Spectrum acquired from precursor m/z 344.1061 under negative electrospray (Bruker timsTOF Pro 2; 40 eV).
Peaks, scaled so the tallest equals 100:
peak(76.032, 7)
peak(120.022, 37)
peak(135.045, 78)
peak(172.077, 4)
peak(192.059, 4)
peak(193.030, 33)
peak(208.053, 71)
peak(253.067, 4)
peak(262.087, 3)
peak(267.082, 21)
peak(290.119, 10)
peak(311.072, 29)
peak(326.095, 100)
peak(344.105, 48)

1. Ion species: [M-H]-
2. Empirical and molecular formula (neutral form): C19H20ClNO3
3. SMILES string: CCc1ccc(Cl)c(CC)c1NC(=O)c1cccc(C(=O)OC)c1
